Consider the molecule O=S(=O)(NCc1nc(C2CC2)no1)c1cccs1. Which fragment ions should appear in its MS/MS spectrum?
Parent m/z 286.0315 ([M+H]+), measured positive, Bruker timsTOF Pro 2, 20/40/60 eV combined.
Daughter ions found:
No.,m/z,INTENSITY
1,70.996,23
2,82.996,127
3,83.061,92
4,98.991,269
5,138.067,25
6,146.957,1000
7,175.984,224
8,286.031,95
